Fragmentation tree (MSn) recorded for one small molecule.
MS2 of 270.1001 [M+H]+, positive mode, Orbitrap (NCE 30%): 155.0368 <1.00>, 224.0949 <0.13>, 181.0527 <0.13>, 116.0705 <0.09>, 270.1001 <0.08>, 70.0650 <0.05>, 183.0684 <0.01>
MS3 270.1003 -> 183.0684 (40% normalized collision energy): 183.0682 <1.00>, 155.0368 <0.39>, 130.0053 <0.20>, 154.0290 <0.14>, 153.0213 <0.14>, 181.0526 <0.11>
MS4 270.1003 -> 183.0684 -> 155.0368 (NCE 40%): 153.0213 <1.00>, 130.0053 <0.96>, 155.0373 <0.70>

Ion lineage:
C12H17ClN3O2+ -(C3H5NO2)-> C9H12ClN2+ -(C2H4)-> C7H8ClN2+
Formula	C12H16ClN3O2
Smiles	CC(C(=O)O)N1CCN(c2ccc(Cl)cn2)CC1
